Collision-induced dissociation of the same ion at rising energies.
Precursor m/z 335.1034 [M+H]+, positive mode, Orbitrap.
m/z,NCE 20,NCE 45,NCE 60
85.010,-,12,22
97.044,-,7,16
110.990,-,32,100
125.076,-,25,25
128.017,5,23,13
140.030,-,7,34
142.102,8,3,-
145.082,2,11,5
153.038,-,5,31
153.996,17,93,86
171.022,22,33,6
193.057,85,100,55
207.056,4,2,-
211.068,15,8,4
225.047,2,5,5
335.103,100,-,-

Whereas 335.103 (C14H18F3N2O2S+) is the most intense fragment under gentle conditions, 110.990 (C5H3OS+) prevails under harsh ones.
Formula: C14H17F3N2O2S
Smiles: NC(=O)c1ccc(C(=O)NCC2CCC(C(F)(F)F)CC2)s1
